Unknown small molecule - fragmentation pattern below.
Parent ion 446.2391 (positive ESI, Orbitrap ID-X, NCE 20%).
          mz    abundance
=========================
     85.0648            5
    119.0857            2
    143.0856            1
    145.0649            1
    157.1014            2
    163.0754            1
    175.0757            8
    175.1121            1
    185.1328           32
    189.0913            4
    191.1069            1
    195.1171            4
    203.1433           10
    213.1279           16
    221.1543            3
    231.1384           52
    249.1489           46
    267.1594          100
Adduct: [M+NH4]+
Formula: C21H32O9
Smiles: C=C1C(=O)OC2CC(C)=C(C(C)CCCOC3OC(CO)C(O)C(O)C3O)C(O)C12
